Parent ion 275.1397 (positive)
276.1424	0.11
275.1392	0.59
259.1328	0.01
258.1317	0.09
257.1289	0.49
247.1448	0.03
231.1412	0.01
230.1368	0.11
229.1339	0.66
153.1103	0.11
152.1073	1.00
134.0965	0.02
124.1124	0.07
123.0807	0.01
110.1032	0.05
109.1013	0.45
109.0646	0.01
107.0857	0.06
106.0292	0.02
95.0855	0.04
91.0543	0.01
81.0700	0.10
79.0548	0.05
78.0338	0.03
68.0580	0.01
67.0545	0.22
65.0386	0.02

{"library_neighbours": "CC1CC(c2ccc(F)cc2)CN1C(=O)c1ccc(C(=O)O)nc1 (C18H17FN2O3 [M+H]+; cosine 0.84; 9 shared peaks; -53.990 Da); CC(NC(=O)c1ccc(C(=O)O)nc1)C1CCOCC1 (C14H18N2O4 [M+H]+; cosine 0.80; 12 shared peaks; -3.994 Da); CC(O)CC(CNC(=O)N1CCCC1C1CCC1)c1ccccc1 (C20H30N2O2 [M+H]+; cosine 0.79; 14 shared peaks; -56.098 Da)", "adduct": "[M+H]+", "candidate_formulas": "C15H18N2O3 (+2.5 ppm), C14H23ClO3 (-4.2 ppm), C15H18F4 (-7.4 ppm); 19 CHNOPSFCl formulas within 10 ppm", "formula": "C15H18N2O3", "fragments": "257.1289 C15H17N2O2+; 229.1339 C14H17N2O+; 152.1073 C9H14NO+; 124.1124 C8H14N+; 109.1013 C8H13+; 107.0857 C8H11+; 81.0700 C6H9+; 67.0545 C5H7+", "name": "5-{2-azaspiro[4.4]nonane-2-carbonyl}pyridine-2-carboxylic acid", "smiles": "O=C(O)c1ccc(C(=O)N2CCC3(CCCC3)C2)cn1", "instrument": "Bruker timsTOF Pro 2", "collision_energy": "stepped 20/40/60 eV", "ccs": "170.8"}
